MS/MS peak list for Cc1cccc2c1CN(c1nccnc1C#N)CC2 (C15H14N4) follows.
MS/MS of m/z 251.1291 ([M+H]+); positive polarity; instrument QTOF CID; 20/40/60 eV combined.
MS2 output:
251.1294 100 C15H15N4+
224.1183 55 C14H14N3+
235.0985 39 C14H11N4+
146.0970 29 C10H12N+
91.0546 21 C7H7+
236.1044 20 C14H12N4+
234.1001 20
133.0512 19 C6H5N4+
106.0404 17 C5H4N3+
115.0545 17 C9H7+
119.0857 15 C9H11+
79.0293 15 C4H3N2+
129.0695 12 C10H9+
128.0620 11 C10H8+
116.0614 11 C9H8+
130.0672 10 C9H8N+
144.0810 10 C10H10N+
250.1238 9 C15H14N4+
145.0513 9 C7H5N4+
